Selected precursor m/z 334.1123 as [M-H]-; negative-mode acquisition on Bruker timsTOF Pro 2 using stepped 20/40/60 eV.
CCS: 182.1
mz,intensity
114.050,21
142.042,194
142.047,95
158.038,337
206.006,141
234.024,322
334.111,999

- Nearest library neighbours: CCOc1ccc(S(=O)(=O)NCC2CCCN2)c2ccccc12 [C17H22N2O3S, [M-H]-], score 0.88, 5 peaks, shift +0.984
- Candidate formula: C17H21NO4S
- Which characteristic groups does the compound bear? sulfonamide, benzene ring
- Assigned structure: CCOc1ccc(S(=O)(=O)NCC2CCCO2)c2ccccc12
